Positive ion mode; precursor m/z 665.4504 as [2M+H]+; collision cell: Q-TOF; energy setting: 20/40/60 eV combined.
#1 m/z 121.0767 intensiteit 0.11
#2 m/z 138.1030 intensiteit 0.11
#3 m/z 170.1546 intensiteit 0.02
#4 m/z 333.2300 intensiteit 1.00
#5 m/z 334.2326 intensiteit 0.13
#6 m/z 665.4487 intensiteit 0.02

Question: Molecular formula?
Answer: C18H28N4O2
Question: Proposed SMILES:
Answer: O=C(NC1CCC2(CCOCC2)CC1)NC1CCc2[nH]ncc2C1
Question: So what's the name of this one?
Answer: 1-{3-oxaspiro[5.5]undecan-9-yl}-3-(4,5,6,7-tetrahydro-1H-indazol-5-yl)urea
